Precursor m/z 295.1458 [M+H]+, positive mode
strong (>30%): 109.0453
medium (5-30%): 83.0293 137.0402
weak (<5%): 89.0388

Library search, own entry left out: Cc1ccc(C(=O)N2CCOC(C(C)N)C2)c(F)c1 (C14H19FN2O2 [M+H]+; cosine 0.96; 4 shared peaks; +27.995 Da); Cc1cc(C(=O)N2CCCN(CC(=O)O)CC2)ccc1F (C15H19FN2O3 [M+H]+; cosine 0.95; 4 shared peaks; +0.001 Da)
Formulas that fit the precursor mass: C17H23ClO2 (-0.5 ppm), C15H19FN2O3 (+1.9 ppm), C15H22ClF3 (+7.9 ppm); 25 CHNOPSFCl formulas within 10 ppm
Composition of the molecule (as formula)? C15H19FN2O3
Formula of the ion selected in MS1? C15H20FN2O3+
Resolved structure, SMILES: Cc1cc(C(=O)N2CCC(C)(NCC(=O)O)C2)ccc1F
MS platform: Bruker timsTOF Pro 2
Energy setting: 60 eV
Collision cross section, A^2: 168.8
